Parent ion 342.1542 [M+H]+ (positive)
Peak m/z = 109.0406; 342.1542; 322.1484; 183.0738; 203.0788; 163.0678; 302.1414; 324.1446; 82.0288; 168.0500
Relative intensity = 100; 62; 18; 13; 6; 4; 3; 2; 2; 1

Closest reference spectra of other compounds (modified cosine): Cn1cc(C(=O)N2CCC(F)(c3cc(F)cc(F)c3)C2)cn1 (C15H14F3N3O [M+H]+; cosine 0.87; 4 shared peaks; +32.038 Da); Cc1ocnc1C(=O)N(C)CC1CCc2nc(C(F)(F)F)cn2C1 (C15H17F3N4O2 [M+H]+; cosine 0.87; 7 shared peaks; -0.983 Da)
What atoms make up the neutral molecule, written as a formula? C15H18F3N5O
Molecular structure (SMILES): CN(CC1CCc2nc(C(F)(F)F)cn2C1)C(=O)c1cnn(C)c1
Compound: N,1-dimethyl-N-{[2-(trifluoromethyl)-5H,6H,7H,8H-imidazo[1,2-a]pyridin-6-yl]methyl}-1H-pyrazole-4-carboxamide
Instrument: Bruker timsTOF Pro 2
Energy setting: 20/40/60 eV combined
CCS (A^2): 174.8
